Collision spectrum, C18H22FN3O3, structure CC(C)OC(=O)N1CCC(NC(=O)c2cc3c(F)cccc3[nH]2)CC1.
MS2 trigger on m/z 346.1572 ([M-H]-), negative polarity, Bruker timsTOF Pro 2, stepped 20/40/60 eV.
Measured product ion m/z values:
strong (>30%): 134.041 [C8H5FN-] 346.158 [C18H21FN3O3-]
medium (5-30%): 114.035 [C8H4N-] 260.121 [C14H15FN3O-]
